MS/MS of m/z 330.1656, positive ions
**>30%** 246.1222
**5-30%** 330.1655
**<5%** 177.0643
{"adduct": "[M+H]+", "formula": "C13H18F3N7", "fragments": "246.1222 C11H15F3N3+", "name": "1-[(1-methyl-1H-1,2,3,4-tetrazol-5-yl)methyl]-3-[1-methyl-4-(trifluoromethyl)-1H-imidazol-2-yl]piperidine", "smiles": "n1(C)cc(C(F)(F)F)nc1C1CCCN(Cc2nnnn2C)C1", "instrument": "Bruker timsTOF Pro 2", "collision_energy": "20 eV", "ccs": "167.2"}
